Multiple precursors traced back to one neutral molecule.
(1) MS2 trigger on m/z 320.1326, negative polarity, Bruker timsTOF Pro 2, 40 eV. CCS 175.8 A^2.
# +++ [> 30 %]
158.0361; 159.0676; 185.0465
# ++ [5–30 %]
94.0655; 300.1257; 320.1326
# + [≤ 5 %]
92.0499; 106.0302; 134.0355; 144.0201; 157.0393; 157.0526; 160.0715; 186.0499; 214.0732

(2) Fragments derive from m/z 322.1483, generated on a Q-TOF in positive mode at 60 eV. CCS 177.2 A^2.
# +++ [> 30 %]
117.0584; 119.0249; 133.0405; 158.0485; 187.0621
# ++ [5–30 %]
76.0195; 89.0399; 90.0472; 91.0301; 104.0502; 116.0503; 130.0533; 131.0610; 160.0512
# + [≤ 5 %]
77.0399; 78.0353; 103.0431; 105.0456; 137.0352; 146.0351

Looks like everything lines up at 321.1399 from 320.1326 as [M-H]-; 321.1410 from 322.1483 as [M+H]+ neutral.
{"formula": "C15H17F2N5O", "fragments": "from the [M+H]+ precursor, 187.0621 C9H7N4O+; 160.0512 C8H6N3O+; 133.0405 C7H5N2O+; 131.0610 C5H8FN2O+; 119.0249 C6H3N2O+", "smiles": "CC1CN(C(=O)Nc2ccc(-n3cccn3)nc2)CCC1(F)F"}
